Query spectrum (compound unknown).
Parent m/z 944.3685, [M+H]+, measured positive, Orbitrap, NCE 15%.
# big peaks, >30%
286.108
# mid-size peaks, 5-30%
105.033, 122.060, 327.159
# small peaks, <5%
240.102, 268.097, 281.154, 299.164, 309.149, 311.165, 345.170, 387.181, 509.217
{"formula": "C50H57NO17", "groups": "ester; amide; ketone; alcohol; glycoside; benzene ring", "smiles": "CC(=O)OC12COC1CC(OC1OCC(O)C(O)C1O)C1(C)C(=O)C(O)C3=C(C)C(OC(=O)C(O)C(NC(=O)c4ccccc4)c4ccccc4)CC(O)(C(OC(=O)c4ccccc4)C21)C3(C)C", "name": "10-Deacetyl-7-xylosyl Paclitaxel", "main_family": "Taxaceae"}
